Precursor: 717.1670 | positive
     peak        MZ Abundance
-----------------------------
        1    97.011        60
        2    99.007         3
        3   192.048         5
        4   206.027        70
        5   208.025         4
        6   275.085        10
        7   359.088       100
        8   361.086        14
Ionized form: [2M+H]+. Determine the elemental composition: C18H18N2O2S2. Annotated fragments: 359.088 C18H19N2O2S2+; 206.027 C10H8NO2S+; 97.011 C5H5S+. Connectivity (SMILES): C=CCN(Cc1cccs1)C(=O)c1ccc2c(c1)NC(=O)CCS2. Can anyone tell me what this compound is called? 4-oxo-N-(prop-2-en-1-yl)-N-[(thiophen-2-yl)methyl]-2,3,4,5-tetrahydro-1,5-benzothiazepine-7-carboxamide. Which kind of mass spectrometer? Bruker timsTOF Pro 2. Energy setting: stepped 20/40/60 eV. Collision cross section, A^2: 258.2.
